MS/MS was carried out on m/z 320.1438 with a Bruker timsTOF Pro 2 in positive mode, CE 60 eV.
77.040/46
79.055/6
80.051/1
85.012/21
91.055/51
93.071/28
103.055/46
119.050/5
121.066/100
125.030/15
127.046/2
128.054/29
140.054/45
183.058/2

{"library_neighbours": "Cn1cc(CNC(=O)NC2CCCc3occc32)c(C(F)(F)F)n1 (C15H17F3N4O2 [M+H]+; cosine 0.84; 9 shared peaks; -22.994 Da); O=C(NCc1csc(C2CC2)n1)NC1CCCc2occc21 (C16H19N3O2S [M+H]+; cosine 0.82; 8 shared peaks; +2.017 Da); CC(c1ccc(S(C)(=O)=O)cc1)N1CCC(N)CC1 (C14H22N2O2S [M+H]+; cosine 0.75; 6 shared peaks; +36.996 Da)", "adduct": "[M+H]+", "formula": "C16H21N3O2S", "fragments": "121.066 C8H9O+, 91.055 C7H7+, 77.040 C6H5+", "smiles": "s1cc(CCNC(=O)NC2CCCc3occc32)nc1CC"}
